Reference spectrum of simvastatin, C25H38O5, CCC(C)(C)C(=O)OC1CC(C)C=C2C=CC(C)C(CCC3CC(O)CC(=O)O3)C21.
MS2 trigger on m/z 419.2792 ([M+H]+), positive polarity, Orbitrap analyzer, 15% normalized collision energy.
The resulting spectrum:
STRONG: 173.1325 [C13H17+], 199.1480 [C15H19+], 225.1638 [C17H21+], 243.1744 [C17H23O+], 267.1743 [C19H23O+], 285.1850 [C19H25O2+]
MEDIUM: 201.1638 [C15H21+], 303.1956 [C19H27O3+]
